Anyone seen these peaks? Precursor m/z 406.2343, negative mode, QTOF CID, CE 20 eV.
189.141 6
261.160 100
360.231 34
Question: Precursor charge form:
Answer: [M+HCOO]-
Question: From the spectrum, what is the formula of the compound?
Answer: C20H31N3O3
Question: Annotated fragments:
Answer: 360.231 C20H30N3O3-, 261.160 C15H21N2O2-, 189.141 C12H17N2-
Question: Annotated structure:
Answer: Cc1cccc(OC(C)C(=O)NC2CCN(C(=O)NC(C)(C)C)CC2)c1
